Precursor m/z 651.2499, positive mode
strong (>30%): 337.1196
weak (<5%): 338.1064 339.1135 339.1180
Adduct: [2M+Na]+
Neutral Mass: 314.1300
Formula: C14H22N2O4S
Instrument: Bruker timsTOF Pro 2
Collision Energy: 60 eV
Ccs: 244.3
